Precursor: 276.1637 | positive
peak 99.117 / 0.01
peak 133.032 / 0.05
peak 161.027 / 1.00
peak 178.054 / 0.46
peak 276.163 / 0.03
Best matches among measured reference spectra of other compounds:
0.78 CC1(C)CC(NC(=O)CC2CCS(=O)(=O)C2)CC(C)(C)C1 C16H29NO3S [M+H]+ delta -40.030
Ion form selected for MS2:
[M+H]+
Formulas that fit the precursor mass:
C13H23ClFN3 (-0.1 ppm), C8H20F3N5O2 (-1.8 ppm), C13H25NO3S (+3.3 ppm), C11H22FN5S (-5.7 ppm); 6 CHNOPSFCl formulas within 10 ppm
Provide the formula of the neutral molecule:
C13H25NO3S
Note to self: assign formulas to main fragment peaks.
178.054 C6H12NO3S+; 161.027 C6H9O3S+; 133.032 C5H9O2S+
Equivalents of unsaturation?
2
Q: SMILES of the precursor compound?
CCC(CC)(CC)NC(=O)CC1CCS(=O)(=O)C1
MS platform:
Bruker timsTOF Pro 2
Which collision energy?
20 eV
Collision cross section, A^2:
165.2
